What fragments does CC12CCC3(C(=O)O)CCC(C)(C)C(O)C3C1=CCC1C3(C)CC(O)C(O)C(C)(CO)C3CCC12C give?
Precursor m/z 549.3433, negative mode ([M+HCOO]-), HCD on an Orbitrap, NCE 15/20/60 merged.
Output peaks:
# Tall (30-100%)
503.3358 [C30H47O6-]
# Medium (5-30%)
161.0243 409.3096 [C28H41O2-] 421.3096 [C29H41O2-] 457.3306 [C29H45O4-]
# Short (0-5%)
379.2980 [C27H39O-] 503.2484
